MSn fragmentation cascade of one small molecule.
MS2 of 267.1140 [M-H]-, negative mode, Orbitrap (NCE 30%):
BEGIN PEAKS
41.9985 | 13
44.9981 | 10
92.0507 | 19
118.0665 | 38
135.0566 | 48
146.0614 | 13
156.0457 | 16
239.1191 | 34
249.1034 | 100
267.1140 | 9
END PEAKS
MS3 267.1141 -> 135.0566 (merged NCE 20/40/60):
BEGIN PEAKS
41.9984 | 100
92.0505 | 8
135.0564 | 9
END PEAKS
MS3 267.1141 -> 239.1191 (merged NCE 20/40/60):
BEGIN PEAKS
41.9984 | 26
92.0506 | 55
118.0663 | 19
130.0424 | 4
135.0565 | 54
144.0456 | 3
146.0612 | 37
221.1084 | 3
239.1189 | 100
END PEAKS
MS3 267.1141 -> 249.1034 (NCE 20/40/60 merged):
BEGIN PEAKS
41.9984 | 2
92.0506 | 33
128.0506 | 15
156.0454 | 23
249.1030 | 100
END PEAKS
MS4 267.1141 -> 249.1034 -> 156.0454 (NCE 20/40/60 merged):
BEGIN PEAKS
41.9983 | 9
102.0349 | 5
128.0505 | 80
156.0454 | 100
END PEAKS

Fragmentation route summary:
C16H15N2O2- -(C9H8O)-> C7H7N2O-
C16H15N2O2- -(CO)-> C15H15N2O-
C16H15N2O2- -(H2O)-> C16H13N2O- -(C6H7N)-> C10H6NO-
{"formula": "C16H16N2O2", "smiles": "Cc1ccc(C(=O)NC2c3ccccc3CC2O)cn1"}
